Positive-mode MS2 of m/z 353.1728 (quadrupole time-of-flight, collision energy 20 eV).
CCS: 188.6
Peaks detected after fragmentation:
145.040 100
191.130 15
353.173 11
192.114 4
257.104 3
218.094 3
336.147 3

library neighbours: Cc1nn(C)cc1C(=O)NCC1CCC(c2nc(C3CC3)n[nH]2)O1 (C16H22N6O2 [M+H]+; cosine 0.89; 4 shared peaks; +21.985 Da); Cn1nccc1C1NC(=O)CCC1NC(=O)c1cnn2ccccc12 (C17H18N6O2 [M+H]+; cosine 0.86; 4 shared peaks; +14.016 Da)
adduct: [M+H]+
neutral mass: 352.1648
formula: C18H20N6O2
precursor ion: C18H21N6O2+
smiles: CCn1nccc1C1NC(=O)CCC1NC(=O)c1cnn2ccccc12
